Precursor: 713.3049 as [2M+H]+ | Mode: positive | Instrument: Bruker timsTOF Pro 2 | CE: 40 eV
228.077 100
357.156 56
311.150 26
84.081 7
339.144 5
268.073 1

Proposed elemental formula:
C18H20N4O4
Which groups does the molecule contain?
carboxylic acid; amide; benzene ring; piperidine; pyrazole
Title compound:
1-[3-(1-methyl-1H-pyrazole-4-amido)benzoyl]piperidine-2-carboxylic acid
Which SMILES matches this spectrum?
Cn1cc(C(=O)Nc2cccc(C(=O)N3CCCCC3C(=O)O)c2)cn1
